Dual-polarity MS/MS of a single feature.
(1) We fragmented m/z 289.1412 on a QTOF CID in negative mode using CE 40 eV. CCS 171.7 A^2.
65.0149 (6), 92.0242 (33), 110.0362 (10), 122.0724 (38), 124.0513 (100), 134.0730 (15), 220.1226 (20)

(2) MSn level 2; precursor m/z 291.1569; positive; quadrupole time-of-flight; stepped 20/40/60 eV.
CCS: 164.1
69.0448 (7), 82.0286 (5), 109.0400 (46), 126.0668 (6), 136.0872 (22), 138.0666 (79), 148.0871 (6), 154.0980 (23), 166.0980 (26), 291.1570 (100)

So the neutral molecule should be 290.1485 from 289.1412 as [M-H]-, 290.1496 from 291.1569 as [M+H]+.
Molecular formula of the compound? C13H18N6O2
Can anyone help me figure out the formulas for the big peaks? from the [M+H]+ precursor, 166.0980 C8H12N3O+, 154.0980 C7H12N3O+, 138.0666 C6H8N3O+, 136.0872 C7H10N3+, 109.0400 C5H5N2O+
Connectivity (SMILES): COc1ccnc(NCC2CCOC2c2nnc(C)[nH]2)n1
Putative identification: 4-methoxy-N-{[(2S,3S)-2-(5-methyl-4H-1,2,4-triazol-3-yl)oxolan-3-yl]methyl}pyrimidin-2-amine
